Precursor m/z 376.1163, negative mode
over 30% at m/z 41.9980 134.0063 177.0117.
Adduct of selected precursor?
[M-H]-
Monoisotopic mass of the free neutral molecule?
377.1232
Formulas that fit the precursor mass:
C18H15N7O3 (-0.2 ppm), C18H23N3O2S2 (+1.1 ppm), C17H25ClFNO3S (+2.1 ppm), C15H27ClF3NS2 (+2.7 ppm), C16H28NO3PS2 (-3.3 ppm); 53 CHNOPSFCl formulas within 5 ppm
Proposed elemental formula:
C18H23N3O2S2
Determine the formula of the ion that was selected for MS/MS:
C18H22N3O2S2-
Functional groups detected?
amide, tertiary amine, thioether, benzene ring, morpholine, thiazole
Assigned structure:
O=C(NCC1(N2CCOCC2)CCSCC1)c1ccc2ncsc2c1
Instrument:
Orbitrap ID-X
Collision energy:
60% (normalized)
